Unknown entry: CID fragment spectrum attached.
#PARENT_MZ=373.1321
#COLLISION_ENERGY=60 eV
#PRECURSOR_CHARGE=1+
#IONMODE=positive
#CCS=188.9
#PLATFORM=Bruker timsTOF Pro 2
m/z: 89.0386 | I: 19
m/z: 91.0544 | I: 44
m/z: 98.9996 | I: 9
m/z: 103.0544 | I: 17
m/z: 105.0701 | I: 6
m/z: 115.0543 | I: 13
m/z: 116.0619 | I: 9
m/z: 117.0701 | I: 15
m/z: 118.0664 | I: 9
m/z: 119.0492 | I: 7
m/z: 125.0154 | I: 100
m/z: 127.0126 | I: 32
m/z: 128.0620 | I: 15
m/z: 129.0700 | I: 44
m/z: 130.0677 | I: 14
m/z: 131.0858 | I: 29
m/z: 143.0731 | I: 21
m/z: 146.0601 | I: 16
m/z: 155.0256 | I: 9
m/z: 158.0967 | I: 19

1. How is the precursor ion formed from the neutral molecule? [M+H]+
2. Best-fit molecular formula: C20H21ClN2O3
3. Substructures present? methoxy, urea, benzene ring, pyrrolidine, aryl chloride
4. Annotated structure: COc1cccc(Cl)c1CNC(=O)N1CCC2(C1)OCc1ccccc12
